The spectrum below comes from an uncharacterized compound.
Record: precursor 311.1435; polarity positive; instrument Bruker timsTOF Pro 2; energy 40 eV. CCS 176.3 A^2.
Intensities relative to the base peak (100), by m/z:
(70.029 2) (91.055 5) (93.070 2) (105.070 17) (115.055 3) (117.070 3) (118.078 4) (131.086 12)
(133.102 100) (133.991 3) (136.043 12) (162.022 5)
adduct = [M+H]+
neutral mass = 310.1351
precursor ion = C15H23N2O3S+
fragments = 133.102 C10H13+, 131.086 C10H11+, 105.070 C8H9+
diagnostic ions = 91.055 = benzyl/tropylium
formula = C15H22N2O3S
rdbe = 6
groups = urea, benzene ring
smiles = Cc1ccc(C)c(C(C)NC(=O)N2CCS(=O)(=O)CC2)c1
